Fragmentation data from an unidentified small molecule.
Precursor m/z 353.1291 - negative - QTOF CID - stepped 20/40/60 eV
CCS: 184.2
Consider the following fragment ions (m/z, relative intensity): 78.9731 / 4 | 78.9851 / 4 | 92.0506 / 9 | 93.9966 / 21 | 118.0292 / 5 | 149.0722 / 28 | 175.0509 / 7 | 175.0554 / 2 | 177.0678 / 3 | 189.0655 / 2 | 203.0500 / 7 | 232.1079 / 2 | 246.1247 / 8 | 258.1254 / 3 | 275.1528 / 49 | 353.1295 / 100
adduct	[M-H]-
formula	C15H22N4O4S
smiles	CNC(=O)c1cccc(NC(=O)CN2CCN(S(C)(=O)=O)CC2)c1
